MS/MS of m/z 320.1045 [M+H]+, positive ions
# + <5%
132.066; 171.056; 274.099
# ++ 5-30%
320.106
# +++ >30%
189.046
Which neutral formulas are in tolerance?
C15H14FN3O4 (+1.2 ppm), C16H15F2N3S (+5.5 ppm), C13H22ClN3S2 (+9.0 ppm), C11H10FN9O2 (+9.6 ppm); 60 CHNOPSFCl formulas within 10 ppm
Top-ranked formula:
C15H14FN3O4
Which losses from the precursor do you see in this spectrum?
CH2O2 (formic acid (or H2O + CO)) to 274.099
Annotated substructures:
carboxylic acid, amide, benzene ring, morpholine, pyrazole, aryl fluoride
Structure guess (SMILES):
O=C(O)C1CN(C(=O)c2c[nH]nc2-c2ccc(F)cc2)CCO1
MS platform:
Bruker timsTOF Pro 2
Which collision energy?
20 eV
Collision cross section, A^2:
168.3
